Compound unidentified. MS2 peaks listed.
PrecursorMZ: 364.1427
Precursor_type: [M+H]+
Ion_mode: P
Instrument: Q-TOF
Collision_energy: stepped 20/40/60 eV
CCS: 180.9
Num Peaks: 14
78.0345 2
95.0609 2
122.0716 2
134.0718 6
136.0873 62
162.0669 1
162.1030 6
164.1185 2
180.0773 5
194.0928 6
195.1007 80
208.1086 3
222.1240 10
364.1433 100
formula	C18H22ClN3O3
smiles	C1CC(C(=O)OC)Cc2nnc(CCCOc3ccc(Cl)cc3C)n21
